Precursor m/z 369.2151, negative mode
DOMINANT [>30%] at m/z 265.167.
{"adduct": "[M+HCOO]-", "formula": "C16H28N4O3", "smiles": "COc1c(CN2CCCC(O)(CC(=O)N(C)C)C2)c(C)nn1C", "instrument": "Bruker timsTOF Pro 2", "collision_energy": "20 eV", "ccs": "190.8"}
